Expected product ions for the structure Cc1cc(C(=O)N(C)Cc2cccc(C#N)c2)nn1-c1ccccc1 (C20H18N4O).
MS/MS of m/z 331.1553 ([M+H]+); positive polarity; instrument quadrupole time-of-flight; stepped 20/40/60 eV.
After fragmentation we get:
[89.0388,25][C7H5+] [106.0654,2] [116.0499,100][C8H6N+] [122.0713,3][C6H8N3+] [130.0656,3][C9H8N+] [142.0531,2][C9H6N2+] [157.0762,4][C10H9N2+] [185.0715,22][C11H9N2O+] [274.1342,3][C18H16N3+] [331.1562,87][C20H19N4O+].
CCS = 178.2
